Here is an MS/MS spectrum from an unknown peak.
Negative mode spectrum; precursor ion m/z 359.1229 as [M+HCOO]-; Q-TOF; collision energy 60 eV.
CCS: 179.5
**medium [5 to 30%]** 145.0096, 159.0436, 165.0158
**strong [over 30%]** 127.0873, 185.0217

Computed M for [M+HCOO]-: 359.1229 - 44.9982 = 314.1247
There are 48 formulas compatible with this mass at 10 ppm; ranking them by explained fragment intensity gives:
C10H23N2O7P +1.3 ppm, 100%
C15H17F3N2O2 +1.5 ppm, 100%
C13H14N8O2 +2.3 ppm, 100%
C13H22N4OS2 +3.8 ppm, 100%
C12H18N4O6 +6.6 ppm, 100%
Coverage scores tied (C15H17F3N2O2, C13H14N8O2); formula set to C15H17F3N2O2 (+1.5 ppm, RDBE 7).
Reading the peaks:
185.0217 C9H4F3O-, loss of C7H14N2O3
165.0158 C9H3F2O-, loss of C7H15FN2O3
159.0436 C8H6F3-, loss of C8H12N2O4
145.0096 C9H2FO-, loss of C7H16F2N2O3
127.0873 C6H11N2O-, loss of C10H7F3O3
Output: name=1-{2-[3-(trifluoromethyl)phenyl]acetyl}piperidine-3-carboxamide; formula=C15H17F3N2O2; smiles=NC(=O)C1CCCN(C(=O)Cc2cccc(C(F)(F)F)c2)C1
